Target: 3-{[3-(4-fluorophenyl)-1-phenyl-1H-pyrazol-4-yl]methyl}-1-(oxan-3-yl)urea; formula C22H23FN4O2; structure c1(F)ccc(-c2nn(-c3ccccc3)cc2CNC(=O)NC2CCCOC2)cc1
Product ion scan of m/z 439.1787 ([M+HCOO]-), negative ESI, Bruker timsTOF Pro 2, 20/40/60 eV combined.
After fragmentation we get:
116.0507:4 145.0769:5 237.0831:28 239.0990:2 266.1101:16 292.0880:6 393.1727:100 439.1794:28
Collision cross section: 213.5
